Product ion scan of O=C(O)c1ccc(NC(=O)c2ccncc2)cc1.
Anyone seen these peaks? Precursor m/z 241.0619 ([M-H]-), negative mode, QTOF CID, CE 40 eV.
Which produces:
abundant	78.036 / 118.030
less abundant	75.023 / 93.034 / 162.019
low abundance	93.032 / 167.063 / 197.075
Collision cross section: 151.7
